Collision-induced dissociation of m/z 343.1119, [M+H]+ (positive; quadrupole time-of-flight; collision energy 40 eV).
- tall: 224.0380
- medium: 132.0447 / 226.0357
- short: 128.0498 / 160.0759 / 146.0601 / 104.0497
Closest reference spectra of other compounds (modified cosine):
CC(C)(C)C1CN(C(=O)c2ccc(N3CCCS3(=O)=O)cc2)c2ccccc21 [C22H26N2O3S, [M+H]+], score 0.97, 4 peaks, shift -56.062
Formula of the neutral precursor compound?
C18H18N2O3S
Peak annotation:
224.0380 C10H10NO3S+, 132.0447 C8H6NO+
Propose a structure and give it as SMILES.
O=C(c1ccc(N2CCCS2(=O)=O)cc1)N1CCc2ccccc21
